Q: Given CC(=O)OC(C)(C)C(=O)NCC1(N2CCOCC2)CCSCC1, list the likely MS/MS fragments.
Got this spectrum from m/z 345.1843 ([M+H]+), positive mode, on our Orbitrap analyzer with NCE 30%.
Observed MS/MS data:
BIG PEAKS [>30%]: 88.076 [C4H10NO+],113.042 [C6H9S+],198.095 [C10H16NOS+],258.116 [C12H20NO3S+],345.184 [C16H29N2O4S+]
MID-SIZE PEAKS [5-30%]: 59.049 [C3H7O+],69.033 [C4H5O+],129.055 [C6H9O3+],130.068 [C6H12NS+],170.100 [C9H16NS+],216.105 [C10H18NO2S+]
SMALL PEAKS [<5%]: 43.018 [C2H3O+]
